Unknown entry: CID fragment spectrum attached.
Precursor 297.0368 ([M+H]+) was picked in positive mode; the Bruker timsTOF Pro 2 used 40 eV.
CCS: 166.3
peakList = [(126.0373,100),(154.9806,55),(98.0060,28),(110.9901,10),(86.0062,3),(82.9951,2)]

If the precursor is [M+H]+, then M = 297.0368 - 1.0073 = 296.0295 Da.
Searched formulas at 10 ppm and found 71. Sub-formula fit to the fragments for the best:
C10H6F2N6OS +1.1 ppm, 100%
C12H10ClFN4S -1.2 ppm, 100%
C12H12N2O3S2 +2.0 ppm, 100%
Coverage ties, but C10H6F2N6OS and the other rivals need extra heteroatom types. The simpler C12H12N2O3S2 is right (+2.0 ppm; RDBE 8).
Identify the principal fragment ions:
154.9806 C6H3O3S+, loss of C6H10N2S
126.0373 C6H8NS+, loss of C6H5NO3S
110.9901 C5H3OS+, loss of C7H10N2O2S
98.0060 C4H4NS+, loss of C8H9NO3S
Here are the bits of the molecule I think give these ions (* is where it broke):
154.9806 *C(=O)c1ccc(C(=O)O)s1
126.0373 *C(CC)c1nccs1
98.0060 *C(*)c1nccs1
Answer: C12H12N2O3S2, CCC(NC(=O)c1ccc(C(=O)O)s1)c1nccs1
